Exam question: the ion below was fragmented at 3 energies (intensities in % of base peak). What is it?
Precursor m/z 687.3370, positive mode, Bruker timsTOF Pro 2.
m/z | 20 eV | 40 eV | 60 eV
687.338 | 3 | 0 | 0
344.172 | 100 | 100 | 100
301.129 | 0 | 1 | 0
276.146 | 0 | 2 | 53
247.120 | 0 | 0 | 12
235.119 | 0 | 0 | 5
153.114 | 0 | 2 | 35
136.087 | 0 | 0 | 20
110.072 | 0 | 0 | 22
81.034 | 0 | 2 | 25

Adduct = [2M+H]+
Fragments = 344.172 C17H22N5O3+, 276.146 C13H18N5O2+, 247.120 C12H15N4O2+, 153.114 C7H13N4+, 136.087 C7H10N3+, 110.072 C5H8N3+, 81.034 C5H5O+
Formula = C17H21N5O3
Name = 1-[(furan-2-yl)methyl]-5-oxo-N-(1-{5H,6H,7H-pyrrolo[2,1-c][1,2,4]triazol-3-yl}ethyl)pyrrolidine-3-carboxamide
Smiles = CC(NC(=O)C1CC(=O)N(Cc2ccco2)C1)c1nnc2n1CCC2
